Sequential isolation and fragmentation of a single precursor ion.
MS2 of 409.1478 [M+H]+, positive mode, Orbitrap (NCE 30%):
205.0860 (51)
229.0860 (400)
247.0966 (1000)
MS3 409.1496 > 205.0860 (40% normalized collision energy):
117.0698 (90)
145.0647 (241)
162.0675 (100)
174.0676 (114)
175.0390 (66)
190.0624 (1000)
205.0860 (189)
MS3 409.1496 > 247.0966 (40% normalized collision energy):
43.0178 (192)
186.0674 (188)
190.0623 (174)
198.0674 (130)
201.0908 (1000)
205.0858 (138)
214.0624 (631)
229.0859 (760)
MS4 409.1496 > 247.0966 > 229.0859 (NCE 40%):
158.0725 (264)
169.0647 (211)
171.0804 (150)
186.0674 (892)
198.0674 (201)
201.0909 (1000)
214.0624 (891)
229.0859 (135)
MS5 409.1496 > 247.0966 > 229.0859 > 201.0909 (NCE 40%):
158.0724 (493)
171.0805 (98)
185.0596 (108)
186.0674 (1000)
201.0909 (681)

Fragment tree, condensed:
C20H25O9+ -(C8H12O6)-> C12H13O3+
C20H25O9+ -(C6H10O5)-> C14H15O4+ -(H2O)-> C14H13O3+ -(CO)-> C13H13O2+
Anyone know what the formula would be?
C20H24O9
Give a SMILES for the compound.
COc1cc(OC2OC(CO)C(O)C(O)C2O)cc2cc(C)c(C(C)=O)c(O)c12
Compound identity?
Tinnevellin glucoside
